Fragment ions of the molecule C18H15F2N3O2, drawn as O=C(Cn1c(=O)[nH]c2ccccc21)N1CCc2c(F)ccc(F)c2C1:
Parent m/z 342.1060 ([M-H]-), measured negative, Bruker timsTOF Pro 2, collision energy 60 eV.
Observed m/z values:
1) mz=113.0203 int=2 [C6H3F2-]
2) mz=117.0457 int=67 [C7H5N2-]
3) mz=118.0293 int=2 [C7H4NO-]
4) mz=132.0322 int=3 [C7H4N2O-]
5) mz=133.0402 int=8 [C7H5N2O-]
6) mz=145.0406 int=100 [C8H5N2O-]
7) mz=148.0564 int=2 [C9H7FN-]
